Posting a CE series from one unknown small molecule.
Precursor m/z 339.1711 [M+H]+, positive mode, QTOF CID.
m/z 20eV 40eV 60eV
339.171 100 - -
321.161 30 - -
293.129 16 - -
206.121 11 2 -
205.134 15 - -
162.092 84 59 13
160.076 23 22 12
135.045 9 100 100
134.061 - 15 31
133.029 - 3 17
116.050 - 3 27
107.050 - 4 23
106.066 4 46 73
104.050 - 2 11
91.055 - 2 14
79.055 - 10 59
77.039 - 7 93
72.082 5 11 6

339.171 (C20H23N2O3+) is most intense at low collision energy but is overtaken by 135.045 (C8H7O2+) at high collision energy.
- Identify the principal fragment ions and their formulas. 321.161 C20H21N2O2+; 293.129 C18H17N2O2+; 205.134 C12H17N2O+; 162.092 C10H12NO+; 160.076 C10H10NO+; 135.045 C8H7O2+; 134.061 C8H8NO+; 133.029 C8H5O2+
- Give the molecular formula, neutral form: C20H22N2O3
- Deduced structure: c1(CN(CC)C2CCN(c3ccccc3)C2=O)ccccc1C(=O)O
